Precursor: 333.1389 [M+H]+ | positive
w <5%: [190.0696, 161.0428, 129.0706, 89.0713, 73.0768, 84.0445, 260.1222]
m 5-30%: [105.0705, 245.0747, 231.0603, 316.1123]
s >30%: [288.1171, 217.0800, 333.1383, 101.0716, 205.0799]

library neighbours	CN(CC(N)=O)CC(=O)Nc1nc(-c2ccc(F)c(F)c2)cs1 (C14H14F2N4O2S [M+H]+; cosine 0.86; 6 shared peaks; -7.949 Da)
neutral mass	332.1307
candidate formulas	C16H20N4O2S (+2.8 ppm), C12H26ClFN2O3S (-6.2 ppm), C19H22FO2P (-7.6 ppm); 64 CHNOPSFCl formulas within 10 ppm
formula	C16H20N4O2S
fragments	288.1171 C15H18N3OS+; 217.0800 C12H13N2S+; 205.0799 C11H13N2S+; 105.0705 C8H9+; 101.0716 C4H9N2O+
name	2-{methyl[({5-[(3-methylphenyl)methyl]-1,3-thiazol-2-yl}carbamoyl)methyl]amino}acetamide
smiles	Cc1cccc(Cc2cnc(NC(=O)CN(C)CC(N)=O)s2)c1
instrument	Bruker timsTOF Pro 2
collision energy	stepped 20/40/60 eV
ccs	182.8
